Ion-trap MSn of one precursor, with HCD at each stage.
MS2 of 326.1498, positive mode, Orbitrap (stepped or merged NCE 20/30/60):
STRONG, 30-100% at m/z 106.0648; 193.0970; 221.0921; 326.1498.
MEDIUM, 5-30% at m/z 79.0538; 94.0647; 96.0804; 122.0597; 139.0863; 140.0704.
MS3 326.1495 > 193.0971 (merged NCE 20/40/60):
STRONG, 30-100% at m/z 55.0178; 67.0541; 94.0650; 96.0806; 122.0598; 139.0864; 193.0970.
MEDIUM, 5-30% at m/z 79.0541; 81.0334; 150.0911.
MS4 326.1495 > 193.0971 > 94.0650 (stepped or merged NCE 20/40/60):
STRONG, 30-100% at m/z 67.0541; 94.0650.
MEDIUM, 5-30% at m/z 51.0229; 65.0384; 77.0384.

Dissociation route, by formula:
C18H20N3O3+ -(C8H7NO)-> C10H13N2O2+ -(C4H5NO2)-> C6H8N+
- State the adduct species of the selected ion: [M+H]+
- Molecular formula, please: C18H19N3O3
- Connectivity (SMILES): c1ccccc1N1CC(C(=O)Nc2onc3c2CCCC3)CC1=O
